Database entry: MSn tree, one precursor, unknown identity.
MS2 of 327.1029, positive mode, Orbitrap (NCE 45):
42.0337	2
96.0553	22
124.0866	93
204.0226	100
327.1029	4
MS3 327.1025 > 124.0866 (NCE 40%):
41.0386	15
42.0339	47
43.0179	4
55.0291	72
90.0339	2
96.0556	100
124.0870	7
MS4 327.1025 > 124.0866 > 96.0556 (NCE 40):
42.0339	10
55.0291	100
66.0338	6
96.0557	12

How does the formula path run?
C15H15N6OS+ -(C9H5N3OS)-> C6H10N3+ -(C2H4)-> C4H6N3+
{"adduct": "[M+H]+", "formula": "C15H14N6OS", "smiles": "CCn1nc(C)c(Cn2cnc3c(sc4ncccc43)c2=O)n1"}
